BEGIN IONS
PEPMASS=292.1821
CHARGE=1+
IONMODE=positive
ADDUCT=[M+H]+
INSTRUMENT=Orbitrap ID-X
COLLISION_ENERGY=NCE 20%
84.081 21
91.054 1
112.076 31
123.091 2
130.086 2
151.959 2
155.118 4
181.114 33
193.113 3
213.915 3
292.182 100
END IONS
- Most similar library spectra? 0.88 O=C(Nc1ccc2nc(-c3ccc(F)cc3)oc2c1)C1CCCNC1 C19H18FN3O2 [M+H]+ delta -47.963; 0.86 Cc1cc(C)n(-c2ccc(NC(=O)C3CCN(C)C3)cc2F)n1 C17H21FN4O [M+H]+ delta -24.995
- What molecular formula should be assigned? C16H22FN3O
- Molecular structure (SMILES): CC1(C(=O)N2CCN(c3ccccc3F)CC2)CCNC1
